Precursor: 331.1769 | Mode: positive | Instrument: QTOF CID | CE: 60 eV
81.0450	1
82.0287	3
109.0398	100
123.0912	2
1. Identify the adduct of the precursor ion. [M+H]+
2. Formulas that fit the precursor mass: C17H22N4O3 (+1.3 ppm), C11H24F2N4O5 (-5.6 ppm), C17H22F4N2 (-6.9 ppm); 39 CHNOPSFCl formulas within 10 ppm
3. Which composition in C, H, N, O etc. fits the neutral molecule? C17H22N4O3
4. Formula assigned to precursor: C17H23N4O3+
5. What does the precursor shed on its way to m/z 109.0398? C12H18N2O2
6. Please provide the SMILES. CC(C)CNC(=O)COc1ccc(NC(=O)c2cnn(C)c2)cc1
